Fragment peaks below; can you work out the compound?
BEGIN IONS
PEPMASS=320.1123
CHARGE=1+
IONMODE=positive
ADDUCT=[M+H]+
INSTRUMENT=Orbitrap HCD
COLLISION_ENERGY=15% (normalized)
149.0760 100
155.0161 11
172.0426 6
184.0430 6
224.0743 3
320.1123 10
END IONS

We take [M+H]+, so the intact neutral weighs 320.1123 - 1.0073 = 319.1050 Da.
Accurate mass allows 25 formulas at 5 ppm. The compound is C17H18FNO2S (+2.5 ppm, 9 rings plus double bonds).
MS2 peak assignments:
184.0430 C8H10NO2S+, loss of C9H9F
172.0426 C7H10NO2S+, loss of C10H9F
155.0161 C7H7O2S+, loss of C10H12FN
149.0760 C10H10F+, loss of C7H9NO2S
Substructure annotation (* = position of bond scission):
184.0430 *CN(*)S(=O)(=O)c1ccc(C)cc1
172.0426 *N(*)S(=O)(=O)c1ccc(C)cc1
155.0161 *S(=O)(=O)c1ccc(C)cc1
149.0760 *CCCC(*)c1ccc(F)cc1
Answer: Ro 67-7476; C17H18FNO2S; Cc1ccc(S(=O)(=O)N2CCCC2c2ccc(F)cc2)cc1
